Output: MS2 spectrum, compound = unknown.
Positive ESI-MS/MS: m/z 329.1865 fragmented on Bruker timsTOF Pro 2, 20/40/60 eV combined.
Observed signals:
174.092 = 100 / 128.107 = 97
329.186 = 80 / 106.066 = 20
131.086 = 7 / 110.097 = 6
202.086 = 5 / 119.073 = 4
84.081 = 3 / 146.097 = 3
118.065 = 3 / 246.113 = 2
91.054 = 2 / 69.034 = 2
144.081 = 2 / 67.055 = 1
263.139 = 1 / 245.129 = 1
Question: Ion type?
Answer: [M+H]+
Question: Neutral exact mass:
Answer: 328.1787
Question: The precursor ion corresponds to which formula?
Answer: C19H25N2O3+
Question: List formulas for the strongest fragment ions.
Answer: 174.092 C11H12NO+; 128.107 C7H14NO+; 106.066 C7H8N+
Question: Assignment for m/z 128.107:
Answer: C7H14NO+
Question: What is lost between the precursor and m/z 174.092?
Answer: C8H13NO2
Question: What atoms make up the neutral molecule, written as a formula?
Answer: C19H24N2O3
Question: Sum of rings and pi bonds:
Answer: 9
Question: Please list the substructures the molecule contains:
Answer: amide; lactam; benzene ring; morpholine
Question: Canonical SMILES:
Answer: O=C1CCCN1c1ccc(CC(=O)N2CCOC3CCCC32)cc1
